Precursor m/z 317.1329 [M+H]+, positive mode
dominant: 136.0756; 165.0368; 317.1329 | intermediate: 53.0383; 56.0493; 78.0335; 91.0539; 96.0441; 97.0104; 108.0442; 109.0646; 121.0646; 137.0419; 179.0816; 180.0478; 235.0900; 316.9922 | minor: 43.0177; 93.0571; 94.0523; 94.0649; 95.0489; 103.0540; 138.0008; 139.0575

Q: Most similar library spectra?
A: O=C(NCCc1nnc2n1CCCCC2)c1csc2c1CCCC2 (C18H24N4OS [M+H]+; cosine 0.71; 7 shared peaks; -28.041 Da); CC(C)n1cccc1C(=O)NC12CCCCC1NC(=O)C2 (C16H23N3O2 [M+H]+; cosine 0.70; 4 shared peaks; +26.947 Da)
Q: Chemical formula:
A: C17H20N2O2S
Q: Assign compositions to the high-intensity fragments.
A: 179.0816 C9H11N2O2+, 165.0368 C9H9OS+, 137.0419 C8H9S+, 136.0756 C8H10NO+, 121.0646 C8H9O+, 108.0442 C6H6NO+, 78.0335 C5H4N+, 53.0383 C4H5+
Q: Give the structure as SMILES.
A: CCC(=NNC(=O)c1csc2c1CCCC2)c1ccc(C)o1
Q: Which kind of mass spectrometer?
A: Orbitrap ID-X
Q: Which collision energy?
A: merged NCE 20/30/60
